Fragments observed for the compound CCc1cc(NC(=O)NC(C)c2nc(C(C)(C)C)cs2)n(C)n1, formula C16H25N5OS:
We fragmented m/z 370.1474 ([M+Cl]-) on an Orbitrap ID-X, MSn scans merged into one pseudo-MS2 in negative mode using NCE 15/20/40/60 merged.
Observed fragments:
ProductMz	Rel. Int.
109.0645	42
122.0723	4
124.0879	100
125.0307	2
140.0539	10
170.0362	2
209.0752	16
334.1705	67
370.1467	42
